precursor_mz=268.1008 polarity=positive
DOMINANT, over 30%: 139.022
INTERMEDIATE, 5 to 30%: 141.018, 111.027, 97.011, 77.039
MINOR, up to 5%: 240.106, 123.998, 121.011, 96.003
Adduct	[M+H-NH3]+
Neutral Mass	284.1195
Candidate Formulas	C13H20N2O3S (+2.1 ppm), C18H17FO2 (-4.2 ppm), C12H25ClO3S (-4.3 ppm); 30 CHNOPSFCl formulas within 10 ppm
Formula	C13H20N2O3S
Groups	amide, methoxy, thiophene
Smiles	CCc1ccsc1C(=O)N(CCOC)C(C)C(N)=O
Instrument	Bruker timsTOF Pro 2
Collision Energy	stepped 20/40/60 eV
Ccs	155.0
